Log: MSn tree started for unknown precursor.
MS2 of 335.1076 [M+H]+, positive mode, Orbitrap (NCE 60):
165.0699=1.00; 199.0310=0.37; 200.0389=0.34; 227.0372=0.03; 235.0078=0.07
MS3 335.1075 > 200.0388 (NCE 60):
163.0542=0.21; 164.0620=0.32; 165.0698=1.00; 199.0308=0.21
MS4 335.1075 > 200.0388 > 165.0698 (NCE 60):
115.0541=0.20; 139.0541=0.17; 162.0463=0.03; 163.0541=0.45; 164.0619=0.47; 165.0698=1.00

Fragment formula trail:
C18H21Cl2N2+ -(C5H12ClN2)-> C13H9Cl+ -(Cl)-> C13H9+
1. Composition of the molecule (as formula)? C18H20Cl2N2
2. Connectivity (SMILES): c1cccc(C(c2cccc(Cl)c2)N2CCN(C)CC2)c1Cl
3. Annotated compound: 1-[(2-Chlorophenyl)(3-chlorophenyl)methyl]-4-methylpiperazine
